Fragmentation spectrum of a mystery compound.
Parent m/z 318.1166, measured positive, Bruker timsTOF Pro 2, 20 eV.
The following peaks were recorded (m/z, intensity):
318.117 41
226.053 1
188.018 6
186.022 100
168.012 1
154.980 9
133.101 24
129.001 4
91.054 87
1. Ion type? [M+H]+
2. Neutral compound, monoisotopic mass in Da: 317.1086
3. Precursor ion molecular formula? C17H20NO3S+
4. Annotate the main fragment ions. 188.018 C10H6NOS+; 186.022 C7H8NO3S+; 154.980 C6H3O3S+; 133.101 C10H13+; 129.001 C5H5O2S+; 91.054 C7H7+
5. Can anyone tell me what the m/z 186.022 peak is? C7H8NO3S+
6. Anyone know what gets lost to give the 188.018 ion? C7H14O2
7. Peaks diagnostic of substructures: 91.054 = benzyl/tropylium
8. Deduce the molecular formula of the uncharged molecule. C17H19NO3S
9. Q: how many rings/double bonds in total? 9
10. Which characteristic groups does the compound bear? carboxylic acid; amide; benzene ring; thiophene
11. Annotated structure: c1cc(C(=O)N(C)C(CC)Cc2ccccc2)sc1C(=O)O
